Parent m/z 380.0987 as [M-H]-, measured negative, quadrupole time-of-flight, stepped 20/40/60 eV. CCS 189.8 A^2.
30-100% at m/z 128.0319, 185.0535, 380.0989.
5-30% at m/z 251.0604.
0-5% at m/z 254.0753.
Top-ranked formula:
C18H18ClF2N3O2
functional_groups:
amide; tertiary amine; benzene ring; aryl fluoride; aryl chloride
Compound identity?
2-{[(3-chlorophenyl)methyl](methyl)amino}-N-{[(3,4-difluorophenyl)carbamoyl]methyl}acetamide
Tentative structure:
CN(CC(=O)NCC(=O)Nc1ccc(F)c(F)c1)Cc1cccc(Cl)c1
